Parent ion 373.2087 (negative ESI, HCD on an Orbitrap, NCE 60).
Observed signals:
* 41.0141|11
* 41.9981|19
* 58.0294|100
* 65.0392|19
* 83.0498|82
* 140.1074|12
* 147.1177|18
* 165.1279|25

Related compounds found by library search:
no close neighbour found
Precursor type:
[M+HCOO]-
Chemical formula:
C15H28N4O4
Annotated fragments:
165.1279 C11H17O-, 83.0498 C5H7O-, 58.0294 C2H4NO-
Deduced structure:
CCC(CC)C(NC(C)=O)C1C(N=C(N)N)CC(C(=O)O)C1O
What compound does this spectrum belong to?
Peramivir
